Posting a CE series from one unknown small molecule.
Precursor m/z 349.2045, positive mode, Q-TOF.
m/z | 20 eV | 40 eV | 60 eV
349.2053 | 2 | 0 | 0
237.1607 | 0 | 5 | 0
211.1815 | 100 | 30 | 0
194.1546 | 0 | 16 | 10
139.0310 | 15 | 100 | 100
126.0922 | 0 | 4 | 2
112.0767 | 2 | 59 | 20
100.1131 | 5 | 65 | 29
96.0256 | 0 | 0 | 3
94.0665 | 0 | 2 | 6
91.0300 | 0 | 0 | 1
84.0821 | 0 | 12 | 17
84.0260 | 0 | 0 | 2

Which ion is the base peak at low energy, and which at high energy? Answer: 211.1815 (C12H23N2O+) and 139.0310 (C6H4FN2O+), respectively.
1. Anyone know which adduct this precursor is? [M+H]+
2. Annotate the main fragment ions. 211.1815 C12H23N2O+; 139.0310 C6H4FN2O+; 112.0767 C6H10NO+; 100.1131 C6H14N+; 84.0821 C5H10N+
3. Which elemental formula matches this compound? C18H25FN4O2
4. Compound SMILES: CC1CCN(C(=O)C2CCN(C(=O)Nc3ccncc3F)CC2)CC1
5. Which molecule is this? N-(3-fluoropyridin-4-yl)-4-(4-methylpiperidine-1-carbonyl)piperidine-1-carboxamide
